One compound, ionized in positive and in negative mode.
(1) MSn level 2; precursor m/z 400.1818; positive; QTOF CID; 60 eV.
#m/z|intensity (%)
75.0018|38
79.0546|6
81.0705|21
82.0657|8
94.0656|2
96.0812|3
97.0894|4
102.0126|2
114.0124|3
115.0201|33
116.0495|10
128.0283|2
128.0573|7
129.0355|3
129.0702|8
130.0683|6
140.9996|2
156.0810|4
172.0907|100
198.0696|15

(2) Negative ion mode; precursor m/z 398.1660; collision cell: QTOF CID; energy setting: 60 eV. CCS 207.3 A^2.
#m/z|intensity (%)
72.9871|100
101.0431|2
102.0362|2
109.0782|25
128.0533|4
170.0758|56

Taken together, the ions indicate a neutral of 399.1745 from 400.1818 as [M+H]+; 399.1733 from 398.1660 as [M-H]-.
Which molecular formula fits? C20H25N5O2S
Which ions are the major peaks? from the [M+H]+ precursor, 198.0696 C8H12N3OS+, 172.0907 C7H14N3S+, 129.0702 C10H9+, 116.0495 C8H6N+, 82.0657 C5H8N+
Resolved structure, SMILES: CC(C)CCc1nnc(NC(=O)NC2(c3ccc(C#N)cc3)CCOCC2)s1
